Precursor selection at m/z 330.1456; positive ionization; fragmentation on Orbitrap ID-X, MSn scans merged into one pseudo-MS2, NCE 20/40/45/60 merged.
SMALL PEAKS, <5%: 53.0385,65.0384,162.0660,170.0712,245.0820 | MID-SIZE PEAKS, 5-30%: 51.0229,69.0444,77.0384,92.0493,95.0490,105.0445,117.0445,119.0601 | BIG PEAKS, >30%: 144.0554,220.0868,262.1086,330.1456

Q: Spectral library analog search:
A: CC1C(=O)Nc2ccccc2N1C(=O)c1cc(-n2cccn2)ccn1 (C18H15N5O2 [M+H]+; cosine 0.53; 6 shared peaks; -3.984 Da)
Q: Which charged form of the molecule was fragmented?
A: [M+H]+
Q: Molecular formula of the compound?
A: C18H15N7
Q: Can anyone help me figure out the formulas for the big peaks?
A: 262.1086 C15H12N5+; 77.0384 C6H5+; 69.0444 C3H5N2+
Q: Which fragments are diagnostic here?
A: 77.0384 = phenyl
Q: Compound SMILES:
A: c1ccc(Nc2nc(Nc3ccccc3)nc(-n3cccn3)n2)cc1
